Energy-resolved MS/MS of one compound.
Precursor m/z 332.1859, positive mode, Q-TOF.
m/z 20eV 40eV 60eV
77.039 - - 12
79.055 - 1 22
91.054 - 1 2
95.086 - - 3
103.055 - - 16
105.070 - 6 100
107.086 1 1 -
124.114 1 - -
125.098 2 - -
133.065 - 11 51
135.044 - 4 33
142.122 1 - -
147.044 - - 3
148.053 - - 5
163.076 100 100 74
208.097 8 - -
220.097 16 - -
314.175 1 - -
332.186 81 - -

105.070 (C8H9+) becomes the base peak at high energy, while 163.076 (C10H11O2+) holds that role at low energy.
ADDUCT: [M+H]+
FRAGMENTS: 220.097 C12H14NO3+, 163.076 C10H11O2+, 135.044 C8H7O2+, 133.065 C9H9O+, 105.070 C8H9+, 103.055 C8H7+, 79.055 C6H7+, 77.039 C6H5+
FORMULA: C19H25NO4
SMILES: c1(C(C)(C)C(=O)NCC23CCCC2OCC3)ccc2c(c1)OCO2
